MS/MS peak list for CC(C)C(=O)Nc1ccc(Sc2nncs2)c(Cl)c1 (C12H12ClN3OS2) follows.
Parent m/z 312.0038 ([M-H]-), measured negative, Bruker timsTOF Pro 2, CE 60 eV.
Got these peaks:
| m/z | rel. int. |
|---|---|
| 253.0219 | 29 |
| 221.0494 | 39 |
| 183.9636 | 999 |
| 182.9796 | 50 |
| 181.9715 | 347 |
| 175.0009 | 45 |
| 174.9956 | 73 |
| 173.9864 | 32 |
| 156.9787 | 28 |
| 147.9849 | 110 |
| 145.9946 | 124 |
| 84.9873 | 59 |
CCS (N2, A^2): 170.4
